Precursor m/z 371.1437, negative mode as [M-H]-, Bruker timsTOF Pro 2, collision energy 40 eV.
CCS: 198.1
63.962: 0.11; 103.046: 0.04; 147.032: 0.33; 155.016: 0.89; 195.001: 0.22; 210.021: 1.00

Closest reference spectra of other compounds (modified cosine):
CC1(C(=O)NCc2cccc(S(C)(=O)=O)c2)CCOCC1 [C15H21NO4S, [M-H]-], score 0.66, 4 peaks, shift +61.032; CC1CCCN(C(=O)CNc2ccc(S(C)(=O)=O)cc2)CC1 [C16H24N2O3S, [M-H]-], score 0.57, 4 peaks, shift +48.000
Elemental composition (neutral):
C20H24N2O3S
What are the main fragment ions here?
210.021 C9H8NO3S-, 155.016 C7H7O2S-, 63.962 O2S-
Can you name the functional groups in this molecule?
sulfone; urea; benzene ring; piperidine
Identify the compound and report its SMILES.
CS(=O)(=O)c1ccc(CNC(=O)N2CCC(c3ccccc3)CC2)cc1
